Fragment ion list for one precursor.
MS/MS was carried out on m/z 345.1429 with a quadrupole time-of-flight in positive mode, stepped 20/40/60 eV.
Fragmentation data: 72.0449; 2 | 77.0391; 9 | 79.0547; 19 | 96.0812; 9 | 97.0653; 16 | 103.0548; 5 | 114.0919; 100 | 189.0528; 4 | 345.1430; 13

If [M+H]+ is correct, the neutral compound is 345.1429 - 1.0073 = 344.1356 Da.
Taking C16H19F3N2O3 from the 71 candidates at 10 ppm (+2.5 ppm error, RDBE 7).
How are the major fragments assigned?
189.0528 C9H8F3O+, loss of C7H12N2O2
114.0919 C6H12NO+, loss of C10H8F3NO2
103.0548 C8H7+, loss of C8H13F3N2O3
97.0653 C6H9O+, loss of C10H11F3N2O2
96.0812 C6H10N+, loss of C10H10F3NO3
79.0547 C6H7+, loss of C10H13F3N2O3
77.0391 C6H5+, loss of C10H15F3N2O3; phenyl
The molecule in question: 3-{7-oxabicyclo[2.2.1]heptan-2-yl}-1-{2-[2-(trifluoromethoxy)phenyl]ethyl}urea (C16H19F3N2O3), SMILES O=C(NCCc1ccccc1OC(F)(F)F)NC1CC2CCC1O2.
